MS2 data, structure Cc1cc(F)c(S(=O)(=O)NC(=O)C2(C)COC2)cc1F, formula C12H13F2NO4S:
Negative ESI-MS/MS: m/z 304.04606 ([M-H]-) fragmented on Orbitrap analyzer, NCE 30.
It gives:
strong (>30%): 139.01958 284.03976 [C12H11FNO4S-]
medium (5-30%): 304.04593 [C12H12F2NO4S-] 220.07754 143.03081 254.02908 [C11H9FNO3S-] 123.02461
